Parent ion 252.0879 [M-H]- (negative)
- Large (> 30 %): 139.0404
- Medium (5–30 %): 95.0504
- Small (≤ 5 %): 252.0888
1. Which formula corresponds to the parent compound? C12H15NO5
2. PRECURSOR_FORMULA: C12H14NO5-
3. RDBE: 6
4. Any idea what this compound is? 4-(2,5-dimethylfuran-3-carbonyl)morpholine-3-carboxylic acid
5. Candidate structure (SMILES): Cc1cc(C(=O)N2CCOCC2C(=O)O)c(C)o1
6. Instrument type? Bruker timsTOF Pro 2
7. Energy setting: 20 eV
8. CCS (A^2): 160.9
